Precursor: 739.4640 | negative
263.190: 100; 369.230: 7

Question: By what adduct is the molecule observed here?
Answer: [2M-H]-
Question: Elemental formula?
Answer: C21H30N4O2
Question: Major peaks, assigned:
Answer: 369.230 C21H29N4O2-, 263.190 C14H23N4O-
Question: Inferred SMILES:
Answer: Cn1cc(C(=O)N(Cc2ccc(O)cc2)CC2CCCN2CC)c(CC)n1
Question: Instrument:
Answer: Bruker timsTOF Pro 2
Question: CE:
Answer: 20 eV
